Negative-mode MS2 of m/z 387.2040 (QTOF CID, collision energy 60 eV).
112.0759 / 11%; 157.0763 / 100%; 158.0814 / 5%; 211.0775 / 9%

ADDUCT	[M+HCOO]-
CANDIDATE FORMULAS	C19H26N4O2 (+0.6 ppm), C18H30O6 (+4.6 ppm), C18H31ClN2O2 (-4.7 ppm), C13H31ClN4O4 (+7.1 ppm); 33 CHNOPSFCl formulas within 10 ppm
FORMULA	C19H26N4O2
FRAGMENTS	157.0763 C10H9N2-; 112.0759 C6H10NO-
RDBE	9
SMILES	Cc1nccn1-c1ccc(C(C)NC(=O)N2CCC(CO)CC2)cc1
